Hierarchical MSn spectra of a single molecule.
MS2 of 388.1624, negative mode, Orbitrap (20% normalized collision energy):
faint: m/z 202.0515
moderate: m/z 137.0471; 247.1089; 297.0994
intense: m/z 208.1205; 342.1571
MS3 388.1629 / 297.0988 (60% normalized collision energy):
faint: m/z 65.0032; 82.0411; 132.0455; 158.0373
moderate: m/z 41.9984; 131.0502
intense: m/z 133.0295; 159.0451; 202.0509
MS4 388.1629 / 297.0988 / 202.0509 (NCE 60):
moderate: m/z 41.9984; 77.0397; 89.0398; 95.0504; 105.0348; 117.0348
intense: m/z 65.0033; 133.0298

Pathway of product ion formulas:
C18H22N5O5-, minus C3H9NO2 gives C15H13N4O3-, minus C4H5N3 gives C11H8NO3-
- Ion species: [M+HCOO]-
- Top-ranked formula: C17H21N5O3
- Assigned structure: Cc1nnc2n1CC(C(=O)N(C)C)N(C(=O)Cc1cccc(O)c1)C2
